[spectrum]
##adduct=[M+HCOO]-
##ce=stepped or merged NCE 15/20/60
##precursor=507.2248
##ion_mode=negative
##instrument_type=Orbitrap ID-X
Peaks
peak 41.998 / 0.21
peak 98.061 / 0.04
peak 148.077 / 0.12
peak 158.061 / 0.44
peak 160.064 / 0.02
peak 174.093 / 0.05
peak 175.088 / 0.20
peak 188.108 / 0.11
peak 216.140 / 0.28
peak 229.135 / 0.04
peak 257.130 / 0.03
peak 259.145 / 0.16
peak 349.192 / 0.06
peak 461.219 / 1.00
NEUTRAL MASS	462.2267
PRECURSOR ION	C27H31N4O6-
FRAGMENTS	461.219 C26H29N4O4-; 259.145 C15H19N2O2-; 216.140 C14H18NO-; 188.108 C12H14NO-; 175.088 C10H11N2O-; 158.061 C10H8NO-; 148.077 C9H10NO-; 41.998 CNO-
NEUTRAL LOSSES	CH2O2 (formic acid from the adduct) to 461.219
DIAGNOSTIC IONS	41.998 = cyanate
FORMULA	C26H30N4O4
RDBE	14
GROUPS	amide; imide; urea; benzene ring; piperidine
SMILES	Cc1cc(C)cc(C(=O)N2CCCC(C(=O)NCc3cccc(C4(C)NC(=O)NC4=O)c3)C2)c1
